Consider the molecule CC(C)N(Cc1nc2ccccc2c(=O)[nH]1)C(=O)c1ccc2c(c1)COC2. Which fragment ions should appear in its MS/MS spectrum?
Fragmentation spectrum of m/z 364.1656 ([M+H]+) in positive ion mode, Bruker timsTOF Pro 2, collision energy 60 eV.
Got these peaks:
91.054 (100, C7H7+), 119.050 (62, C8H7O+), 147.045 (18, C9H7O2+), 65.038 (3), 90.046 (2, C7H6+)
Ion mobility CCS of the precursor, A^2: 191.7
